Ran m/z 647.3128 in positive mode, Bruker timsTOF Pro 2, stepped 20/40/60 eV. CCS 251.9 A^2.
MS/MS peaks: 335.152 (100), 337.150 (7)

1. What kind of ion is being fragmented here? [2M+Na]+
2. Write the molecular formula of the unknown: C14H24N4O2S
